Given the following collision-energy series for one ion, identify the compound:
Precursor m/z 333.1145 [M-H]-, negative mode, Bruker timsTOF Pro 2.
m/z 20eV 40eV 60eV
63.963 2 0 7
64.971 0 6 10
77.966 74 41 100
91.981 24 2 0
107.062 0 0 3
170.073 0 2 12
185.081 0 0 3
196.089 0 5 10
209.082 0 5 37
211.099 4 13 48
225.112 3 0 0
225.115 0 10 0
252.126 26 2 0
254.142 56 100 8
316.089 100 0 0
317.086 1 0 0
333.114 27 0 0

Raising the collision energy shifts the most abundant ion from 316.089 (C14H14N5O2S-) to 77.966 (NO2S-).
Q: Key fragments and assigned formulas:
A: 316.089 C14H14N5O2S-, 254.142 C14H16N5-, 252.126 C14H14N5-, 225.115 C13H13N4-, 211.099 C12H11N4-, 196.089 C12H10N3-, 170.073 C10H8N3-, 91.981 CH2NO2S-
Q: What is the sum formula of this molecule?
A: C14H18N6O2S
Q: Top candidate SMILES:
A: NS(=O)(=O)NCCNc1nc(-c2cccnc2)nc2c1CCC2
